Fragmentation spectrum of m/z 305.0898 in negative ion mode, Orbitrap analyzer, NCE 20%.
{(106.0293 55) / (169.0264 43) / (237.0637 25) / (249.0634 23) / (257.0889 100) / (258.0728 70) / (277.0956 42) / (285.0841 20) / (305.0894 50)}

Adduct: [M-H]-
Neutral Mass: 306.0980
Formula: C16H13F3N2O
Fragments: 277.0956 C15H12F3N2-, 258.0728 C15H10F2NO-, 257.0889 C15H11F2N2-, 169.0264 C9H4F3-, 106.0293 C6H4NO-
Smiles: N#CC1(CC(=O)NCC#Cc2ccc(C(F)(F)F)cc2)CC1
